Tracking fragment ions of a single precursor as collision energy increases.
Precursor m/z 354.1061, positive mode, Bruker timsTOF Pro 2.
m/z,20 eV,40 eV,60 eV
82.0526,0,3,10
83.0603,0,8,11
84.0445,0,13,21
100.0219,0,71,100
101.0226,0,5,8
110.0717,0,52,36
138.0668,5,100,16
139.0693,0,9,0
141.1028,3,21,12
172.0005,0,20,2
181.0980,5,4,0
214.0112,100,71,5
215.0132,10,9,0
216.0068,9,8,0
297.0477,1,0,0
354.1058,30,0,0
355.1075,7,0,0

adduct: [M+H]+
fragments: 214.0112 C7H8N3OS2+; 172.0005 C5H6N3S2+; 141.1028 C7H13N2O+; 83.0603 C4H7N2+
formula: C14H19N5O2S2
name: N-(3-tert-butyl-1,2-oxazol-5-yl)-2-{[5-(cyclopropylamino)-1,3,4-thiadiazol-2-yl]sulfanyl}acetamide
smiles: s1c(NC2CC2)nnc1SCC(=O)Nc1cc(C(C)(C)C)no1
